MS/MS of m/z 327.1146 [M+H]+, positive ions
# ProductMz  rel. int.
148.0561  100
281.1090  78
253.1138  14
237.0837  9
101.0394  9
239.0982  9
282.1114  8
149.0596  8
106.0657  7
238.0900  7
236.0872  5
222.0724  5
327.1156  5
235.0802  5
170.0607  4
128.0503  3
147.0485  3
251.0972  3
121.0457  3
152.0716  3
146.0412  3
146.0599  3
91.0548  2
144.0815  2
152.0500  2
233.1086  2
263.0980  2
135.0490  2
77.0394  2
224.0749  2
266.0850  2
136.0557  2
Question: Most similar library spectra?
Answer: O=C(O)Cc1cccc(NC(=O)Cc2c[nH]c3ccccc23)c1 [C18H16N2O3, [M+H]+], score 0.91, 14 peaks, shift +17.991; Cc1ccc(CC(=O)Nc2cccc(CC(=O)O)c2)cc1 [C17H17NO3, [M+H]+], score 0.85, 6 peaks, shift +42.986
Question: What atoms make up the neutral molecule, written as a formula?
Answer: C18H15FN2O3
Question: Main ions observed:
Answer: 281.1090 C17H14FN2O+, 253.1138 C16H14FN2+, 148.0561 C9H7FN+
Question: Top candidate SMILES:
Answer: O=C(O)Cc1cccc(NC(=O)Cc2c[nH]c3ccc(F)cc23)c1
Question: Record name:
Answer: 2-{3-[2-(5-fluoro-1H-indol-3-yl)acetamido]phenyl}acetic acid
Question: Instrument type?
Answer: Bruker timsTOF Pro 2
Question: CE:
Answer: stepped 20/40/60 eV
Question: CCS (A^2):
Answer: 176.2
